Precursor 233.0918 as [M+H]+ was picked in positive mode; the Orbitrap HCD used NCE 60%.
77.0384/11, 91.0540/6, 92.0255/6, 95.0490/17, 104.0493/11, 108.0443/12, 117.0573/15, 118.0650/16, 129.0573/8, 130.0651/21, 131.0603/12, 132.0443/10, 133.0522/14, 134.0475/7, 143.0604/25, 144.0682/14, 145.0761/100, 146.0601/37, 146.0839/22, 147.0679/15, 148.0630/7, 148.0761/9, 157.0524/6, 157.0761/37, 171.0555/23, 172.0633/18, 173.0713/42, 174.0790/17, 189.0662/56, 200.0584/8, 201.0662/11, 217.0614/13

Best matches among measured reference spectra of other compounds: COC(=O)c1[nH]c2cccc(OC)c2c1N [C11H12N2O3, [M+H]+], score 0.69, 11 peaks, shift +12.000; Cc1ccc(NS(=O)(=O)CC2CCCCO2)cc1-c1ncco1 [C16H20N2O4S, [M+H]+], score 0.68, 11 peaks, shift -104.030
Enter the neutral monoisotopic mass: 232.0848
Candidate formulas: C12H12N2O3 (-1.2 ppm), C9H16ClF3O (+1.5 ppm), C8H16F3O2P (+2.3 ppm), C7H13ClN6O (+2.5 ppm), C7H12F4N2O2 (+4.5 ppm); 7 CHNOPSFCl formulas within 5 ppm
Predicted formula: C12H12N2O3
Main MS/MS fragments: 189.0662 C10H9N2O2+, 173.0713 C10H9N2O+, 157.0761 C10H9N2+, 145.0761 C9H9N2+, 143.0604 C9H7N2+
Lost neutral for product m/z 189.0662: C2H4O
Count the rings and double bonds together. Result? 8
Give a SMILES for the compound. c1cccc(-n2ncc(C(=O)O)c2C)c1OC
Exam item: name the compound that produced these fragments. 1-(2-methoxyphenyl)-5-methyl-1H-pyrazole-4-carboxylic acid
